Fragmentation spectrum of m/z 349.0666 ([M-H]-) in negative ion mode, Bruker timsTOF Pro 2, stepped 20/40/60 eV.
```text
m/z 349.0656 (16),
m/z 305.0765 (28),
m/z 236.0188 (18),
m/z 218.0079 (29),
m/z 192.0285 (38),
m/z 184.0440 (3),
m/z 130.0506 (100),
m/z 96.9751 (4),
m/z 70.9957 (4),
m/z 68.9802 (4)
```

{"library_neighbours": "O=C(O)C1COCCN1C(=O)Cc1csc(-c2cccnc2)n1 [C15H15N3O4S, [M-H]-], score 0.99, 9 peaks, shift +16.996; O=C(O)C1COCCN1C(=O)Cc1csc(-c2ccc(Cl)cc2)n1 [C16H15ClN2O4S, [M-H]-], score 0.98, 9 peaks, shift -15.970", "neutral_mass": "350.0737", "formula": "C16H15FN2O4S", "fragments": "305.0765 C15H14FN2O2S-, 218.0079 C11H5FNOS-, 192.0285 C10H7FNS-, 130.0506 C5H8NO3-, 68.9802 C3HS-", "smiles": "O=C(O)C1COCCN1C(=O)Cc1csc(-c2cccc(F)c2)n1"}
